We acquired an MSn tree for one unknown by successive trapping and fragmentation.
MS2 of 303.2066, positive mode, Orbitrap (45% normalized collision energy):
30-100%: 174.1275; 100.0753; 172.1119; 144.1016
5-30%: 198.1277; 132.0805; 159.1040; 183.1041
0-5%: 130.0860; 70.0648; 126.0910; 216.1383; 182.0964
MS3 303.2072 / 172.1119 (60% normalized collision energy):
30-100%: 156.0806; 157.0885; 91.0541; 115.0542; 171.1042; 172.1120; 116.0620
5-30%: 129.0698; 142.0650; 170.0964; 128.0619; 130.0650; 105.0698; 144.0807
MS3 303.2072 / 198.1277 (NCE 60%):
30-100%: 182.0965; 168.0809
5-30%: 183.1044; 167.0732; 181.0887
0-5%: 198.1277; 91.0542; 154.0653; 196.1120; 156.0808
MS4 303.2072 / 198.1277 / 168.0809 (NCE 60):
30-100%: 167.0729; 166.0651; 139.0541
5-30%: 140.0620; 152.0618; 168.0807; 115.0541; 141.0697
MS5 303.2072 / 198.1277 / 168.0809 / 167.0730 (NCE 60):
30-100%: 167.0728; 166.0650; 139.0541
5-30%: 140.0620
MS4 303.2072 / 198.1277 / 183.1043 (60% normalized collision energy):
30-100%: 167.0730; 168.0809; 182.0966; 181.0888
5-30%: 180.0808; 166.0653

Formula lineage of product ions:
C18H27N2O2+, minus C6H13NO2 gives C12H14N+
C18H27N2O2+, minus C4H11NO2 gives C14H16N+, minus C2H6 gives C12H10N+, minus H gives C12H9N+
C18H27N2O2+, minus C4H11NO2 gives C14H16N+, minus CH3 gives C13H13N+
Adduct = [M+H]+
Formula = C18H26N2O2
Smiles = Cc1ccc2c(c1)c(C)c(C)n2CC(O)CN1CCOCC1
Name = 1-(4-morpholinyl)-3-(2,3,5-trimethyl-1H-indol-1-yl)-2-propanol
